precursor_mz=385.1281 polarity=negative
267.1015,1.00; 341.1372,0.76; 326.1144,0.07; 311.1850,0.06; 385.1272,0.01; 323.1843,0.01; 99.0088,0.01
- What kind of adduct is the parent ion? [M-H]-
- Which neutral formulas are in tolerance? C21H22O7 (-3.0 ppm), C17H27ClN4S2 (-3.1 ppm), C12H24FN4O7P (-3.3 ppm); 65 CHNOPSFCl formulas within 5 ppm
- Based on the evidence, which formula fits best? C21H22O7
- Can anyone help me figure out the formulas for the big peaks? 341.1372 C20H21O5-; 326.1144 C19H18O5-; 267.1015 C17H15O3-
- Neutral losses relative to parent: CO2 (carbon dioxide) to 341.1372
- Present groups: lactone, ketone, alcohol, methoxy, furan
- SMILES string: COCC1OC(=O)c2coc3c2C1(C)C1=C(C3=O)C2CCC(=O)C2(C)CC1O
- Instrument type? Orbitrap ID-X
- Collision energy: NCE 30
